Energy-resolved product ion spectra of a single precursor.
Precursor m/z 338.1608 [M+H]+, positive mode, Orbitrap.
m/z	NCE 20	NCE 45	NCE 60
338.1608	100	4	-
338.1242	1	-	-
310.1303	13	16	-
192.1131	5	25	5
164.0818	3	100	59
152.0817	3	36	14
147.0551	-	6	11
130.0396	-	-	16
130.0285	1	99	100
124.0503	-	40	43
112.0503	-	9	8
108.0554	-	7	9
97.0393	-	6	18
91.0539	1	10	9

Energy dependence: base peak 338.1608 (C18H20N5O2+) at low CE -> 130.0285 (C8H4NO+) at high CE.
fragments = 310.1303 C16H16N5O2+, 192.1131 C10H14N3O+, 164.0818 C8H10N3O+, 152.0817 C7H10N3O+, 147.0551 C8H7N2O+, 130.0396 C7H4N3+, 130.0285 C8H4NO+, 124.0503 C5H6N3O+
formula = C18H19N5O2
smiles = CCOc1nccnc1N1CCC(NC(=O)c2ccc(C#N)cc2)C1
name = 4-CYANO-N-[1-(3-ETHOXYPYRAZIN-2-YL)PYRROLIDIN-3-YL]BENZAMIDE
